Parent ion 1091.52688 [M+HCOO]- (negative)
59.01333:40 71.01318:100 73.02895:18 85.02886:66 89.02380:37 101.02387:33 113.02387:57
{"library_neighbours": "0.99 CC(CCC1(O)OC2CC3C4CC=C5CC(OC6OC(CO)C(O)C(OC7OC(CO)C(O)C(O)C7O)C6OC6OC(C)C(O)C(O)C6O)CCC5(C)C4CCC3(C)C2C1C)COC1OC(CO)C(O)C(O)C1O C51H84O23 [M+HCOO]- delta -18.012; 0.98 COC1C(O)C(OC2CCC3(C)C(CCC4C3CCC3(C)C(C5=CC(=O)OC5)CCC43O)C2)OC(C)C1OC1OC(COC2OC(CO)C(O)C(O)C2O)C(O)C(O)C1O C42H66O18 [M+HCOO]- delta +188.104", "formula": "C51H82O22", "fragments": "113.02387 C5H5O3-; 101.02387 C4H5O3-; 89.02380 C3H5O3-; 85.02886 C4H5O2-; 73.02895 C3H5O2-; 71.01318 C3H3O2-; 59.01333 C2H3O2-", "class": "Steroids and steroid derivatives", "np_class": "Terpenoids; Steroids", "name": "Zingiberen newsaponin", "smiles": "CC1CCC2(OC1)OC1CC3C4CC=C5CC(OC6OC(CO)C(OC7OC(CO)C(O)C(OC8OC(CO)C(O)C(O)C8O)C7O)C(O)C6OC6OC(C)C(O)C(O)C6O)CCC5(C)C4CCC3(C)C1C2C", "main_genus": "Dioscorea", "instrument": "Orbitrap ID-X", "collision_energy": "NCE 60"}
